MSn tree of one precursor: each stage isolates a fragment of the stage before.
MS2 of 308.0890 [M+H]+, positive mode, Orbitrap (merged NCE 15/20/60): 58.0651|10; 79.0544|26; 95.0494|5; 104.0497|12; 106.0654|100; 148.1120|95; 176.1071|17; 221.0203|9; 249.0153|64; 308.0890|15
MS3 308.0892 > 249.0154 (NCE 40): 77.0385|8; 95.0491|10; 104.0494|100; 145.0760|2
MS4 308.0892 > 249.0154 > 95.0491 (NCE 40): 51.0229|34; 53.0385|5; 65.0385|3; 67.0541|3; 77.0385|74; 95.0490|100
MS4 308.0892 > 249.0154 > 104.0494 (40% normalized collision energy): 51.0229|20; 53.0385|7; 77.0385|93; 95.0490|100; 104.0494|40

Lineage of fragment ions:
C14H18N3OS2+ -(C3H9N)-> C11H9N2OS2+ -(C4H3NOS2)-> C7H6N+
FORMULA: C14H17N3OS2
SMILES: Cc1nnc(SC(C(=O)NC(C)C)c2ccccc2)s1
